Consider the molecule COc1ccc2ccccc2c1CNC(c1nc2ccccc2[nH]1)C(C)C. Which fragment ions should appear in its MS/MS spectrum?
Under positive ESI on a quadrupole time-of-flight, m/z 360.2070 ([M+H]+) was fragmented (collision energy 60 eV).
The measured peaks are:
115.055 28 C9H7+
128.063 4 C10H8+
141.071 100 C11H9+
143.087 2 C11H11+
171.082 6 C12H11O+
